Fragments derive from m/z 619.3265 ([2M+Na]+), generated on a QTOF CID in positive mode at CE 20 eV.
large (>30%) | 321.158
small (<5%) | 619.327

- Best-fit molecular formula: C18H22N2O2
- Fragment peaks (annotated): 321.158 C18H22N2NaO2+
